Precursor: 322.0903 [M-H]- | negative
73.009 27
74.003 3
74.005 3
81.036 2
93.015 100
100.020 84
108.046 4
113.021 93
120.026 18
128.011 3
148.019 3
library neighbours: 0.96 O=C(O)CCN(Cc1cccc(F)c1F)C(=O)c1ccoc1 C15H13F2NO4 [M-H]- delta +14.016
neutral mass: 323.0969
formula: C16H15F2NO4
rdbe: 9
smiles: c1(C(=O)N(CCC(=O)O)Cc2cccc(F)c2F)ccoc1C
instrument: Bruker timsTOF Pro 2
collision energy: 60 eV
ccs: 173.7
